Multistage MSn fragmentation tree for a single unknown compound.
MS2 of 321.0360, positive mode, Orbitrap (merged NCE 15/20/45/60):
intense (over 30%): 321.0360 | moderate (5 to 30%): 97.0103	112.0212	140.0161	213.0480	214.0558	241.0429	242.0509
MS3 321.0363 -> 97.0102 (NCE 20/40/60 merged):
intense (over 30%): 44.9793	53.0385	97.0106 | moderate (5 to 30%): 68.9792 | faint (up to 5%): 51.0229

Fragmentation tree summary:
C14H13N2O3S2+ -(C9H8N2O3S)-> C5H5S+
Adduct: [M+H]+
Formula: C14H12N2O3S2
Smiles: CS(=O)(=O)c1ccc(Nc2nc(-c3ccoc3)cs2)cc1
